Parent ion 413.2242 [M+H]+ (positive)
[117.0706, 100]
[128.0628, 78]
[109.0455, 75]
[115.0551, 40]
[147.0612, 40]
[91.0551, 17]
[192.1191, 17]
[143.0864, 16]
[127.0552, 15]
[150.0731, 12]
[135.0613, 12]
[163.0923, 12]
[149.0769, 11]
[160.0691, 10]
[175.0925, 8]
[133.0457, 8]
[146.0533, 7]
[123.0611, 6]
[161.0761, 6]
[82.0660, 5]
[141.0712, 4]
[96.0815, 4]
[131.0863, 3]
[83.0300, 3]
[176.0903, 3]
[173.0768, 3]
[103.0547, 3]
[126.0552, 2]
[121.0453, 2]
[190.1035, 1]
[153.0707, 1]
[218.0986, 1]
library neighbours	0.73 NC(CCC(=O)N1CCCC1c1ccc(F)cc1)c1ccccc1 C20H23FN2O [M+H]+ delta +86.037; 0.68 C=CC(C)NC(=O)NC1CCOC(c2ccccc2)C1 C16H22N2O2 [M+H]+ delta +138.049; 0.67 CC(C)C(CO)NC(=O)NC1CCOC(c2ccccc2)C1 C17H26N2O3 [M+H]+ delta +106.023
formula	C24H29FN2O3
diagnostic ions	109.0455 = fluorobenzyl
rdbe	11
smiles	O=C(NC1CCOC(c2ccccc2)C1)N1CCC(O)(Cc2ccc(F)cc2)CC1
instrument	Bruker timsTOF Pro 2
collision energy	60 eV
ccs	206.8
